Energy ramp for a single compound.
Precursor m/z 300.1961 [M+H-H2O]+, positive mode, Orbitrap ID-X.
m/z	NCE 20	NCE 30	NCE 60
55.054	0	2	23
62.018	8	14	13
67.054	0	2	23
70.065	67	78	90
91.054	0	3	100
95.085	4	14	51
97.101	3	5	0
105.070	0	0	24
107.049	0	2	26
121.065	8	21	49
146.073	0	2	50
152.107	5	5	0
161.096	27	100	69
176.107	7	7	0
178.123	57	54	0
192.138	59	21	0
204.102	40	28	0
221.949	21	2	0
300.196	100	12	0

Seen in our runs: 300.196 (C19H26NO2+) tops the low-energy scan, 91.054 (C7H7+) tops the high-energy scan.
FORMULA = C19H27NO3
SMILES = C1CCN(C(=O)CC2(O)CCCCC2)C1c1ccccc1OC
